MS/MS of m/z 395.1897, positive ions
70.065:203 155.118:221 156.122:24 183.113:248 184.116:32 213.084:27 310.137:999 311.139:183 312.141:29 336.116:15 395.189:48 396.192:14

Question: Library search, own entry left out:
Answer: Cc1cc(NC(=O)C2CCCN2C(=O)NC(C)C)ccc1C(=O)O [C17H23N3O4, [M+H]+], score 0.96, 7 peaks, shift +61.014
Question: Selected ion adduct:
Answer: [M+H]+
Question: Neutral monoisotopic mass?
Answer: 394.1816
Question: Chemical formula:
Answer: C19H24F2N4O3
Question: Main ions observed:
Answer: 310.137 C15H18F2N3O2+; 183.113 C9H15N2O2+; 155.118 C8H15N2O+; 70.065 C4H8N+
Question: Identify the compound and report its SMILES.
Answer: CC(C)NC(=O)N1CCCC1C(=O)NC1CCN(c2c(F)cccc2F)C1=O
Question: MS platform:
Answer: Bruker timsTOF Pro 2
Question: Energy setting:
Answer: 20 eV
Question: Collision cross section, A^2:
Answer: 191.2
